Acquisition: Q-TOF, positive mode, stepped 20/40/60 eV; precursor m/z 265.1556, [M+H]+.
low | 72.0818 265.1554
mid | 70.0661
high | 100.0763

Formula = C14H20N2O3
Fragments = 100.0763 C5H10NO+; 72.0818 C4H10N+; 70.0661 C4H8N+
Smiles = Cc1ccc(NC(=O)C2COCCN2C)c(C)c1O
